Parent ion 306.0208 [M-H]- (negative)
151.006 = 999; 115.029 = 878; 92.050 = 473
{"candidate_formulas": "C11H14ClNO5S (-0.1 ppm), C14H11Cl2N3O (+0.5 ppm), C9H16ClF2NO2S2 (+0.6 ppm), C10H6FN7O2S (-2.3 ppm), C9H11Cl2F4N3 (+4.8 ppm); 38 CHNOPSFCl formulas within 5 ppm", "formula": "C14H11Cl2N3O", "fragments": "115.029 C7H3N2-, 92.050 C6H6N-", "smiles": "O=C(NN=Cc1cccc(Cl)c1Cl)Nc1ccccc1", "instrument": "Orbitrap ID-X", "collision_energy": "NCE 60"}
